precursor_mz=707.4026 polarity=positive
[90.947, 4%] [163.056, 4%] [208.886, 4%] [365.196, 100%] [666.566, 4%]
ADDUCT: [2M+Na]+
FORMULA: C19H26N4O2
INSTRUMENT: Bruker timsTOF Pro 2
COLLISION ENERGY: 40 eV
CCS: 264.5
